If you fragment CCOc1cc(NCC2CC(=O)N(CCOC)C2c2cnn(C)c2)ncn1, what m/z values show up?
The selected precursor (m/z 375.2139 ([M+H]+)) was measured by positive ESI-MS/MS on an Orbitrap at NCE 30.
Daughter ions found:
95.0603 99
124.0505 78
142.0862 192
152.0817 999
154.0861 464
192.1132 100
204.1133 168
218.0925 27
224.1395 199
236.1395 27
300.1457 48
